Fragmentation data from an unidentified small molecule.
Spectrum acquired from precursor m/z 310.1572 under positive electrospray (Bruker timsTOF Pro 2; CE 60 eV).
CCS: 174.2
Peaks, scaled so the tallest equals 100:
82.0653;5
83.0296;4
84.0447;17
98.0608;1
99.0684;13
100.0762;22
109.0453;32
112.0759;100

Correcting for [M+H]+, the parent compound comes out at 310.1572 - 1.0073 = 309.1499 Da.
Elemental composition C15H20FN3O3 (+3.4 ppm, RDBE 7), picked from 30 formulas within 10 ppm.
So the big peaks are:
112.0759 C6H10NO+, loss of C9H11FN2O2
109.0453 C7H6F+, loss of C8H15N3O3; fluorobenzyl
100.0762 C5H10NO+, loss of C10H11FN2O2; methylene-morpholinium
99.0684 C5H9NO+, loss of C10H12FN2O2
84.0447 C4H6NO+, loss of C11H15FN2O2
82.0653 C5H8N+, loss of C10H13FN2O3
Note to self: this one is CC1OCCN(CC(=O)NCc2ccc(F)cc2)C1C(N)=O, C15H20FN3O3.
